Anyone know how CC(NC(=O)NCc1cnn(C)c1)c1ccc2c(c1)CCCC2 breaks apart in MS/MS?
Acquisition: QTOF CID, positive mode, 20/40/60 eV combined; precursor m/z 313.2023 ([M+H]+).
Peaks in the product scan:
high (above 30% of base peak): 83.0607 [C4H7N2+], 117.0706 [C9H9+], 159.1176 [C12H15+] | mid (5-30%): 91.0552 [C7H7+], 95.0610 [C5H7N2+], 115.0550 [C9H7+], 131.0863 [C10H11+] | low (below 5%): 129.0706 [C10H9+], 130.0781 [C10H10+], 138.0669 [C6H8N3O+]
